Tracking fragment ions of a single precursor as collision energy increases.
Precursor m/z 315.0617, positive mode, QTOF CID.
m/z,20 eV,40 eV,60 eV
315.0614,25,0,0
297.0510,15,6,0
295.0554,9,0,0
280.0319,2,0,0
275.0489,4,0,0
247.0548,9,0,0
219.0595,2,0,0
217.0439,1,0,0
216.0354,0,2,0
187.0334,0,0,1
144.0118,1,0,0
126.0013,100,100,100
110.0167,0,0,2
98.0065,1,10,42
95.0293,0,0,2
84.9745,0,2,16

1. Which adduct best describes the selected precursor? [M+H]+
2. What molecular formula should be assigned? C13H12F2N2O3S
3. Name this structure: N-[3-(difluoromethoxy)-4-methoxyphenyl]-2-methyl-1,3-thiazole-4-carboxamide
4. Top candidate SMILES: COc1ccc(NC(=O)c2csc(C)n2)cc1OC(F)F
